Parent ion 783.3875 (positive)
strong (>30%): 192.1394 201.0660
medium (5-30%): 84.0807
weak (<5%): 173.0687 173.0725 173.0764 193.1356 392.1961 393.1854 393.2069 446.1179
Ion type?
[2M+H]+
Deduce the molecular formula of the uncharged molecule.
C23H25N3O3
Ion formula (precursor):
C46H51N6O6+
Output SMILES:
Cc1ccc(OC2CCN(C(=O)CCc3nc4ccccc4c(=O)[nH]3)CC2)cc1
Library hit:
2-{3-[4-(4-methylphenoxy)piperidin-1-yl]-3-oxopropyl}-3,4-dihydroquinazolin-4-one
Which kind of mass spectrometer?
Bruker timsTOF Pro 2
CE:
60 eV
Collision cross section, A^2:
284.4
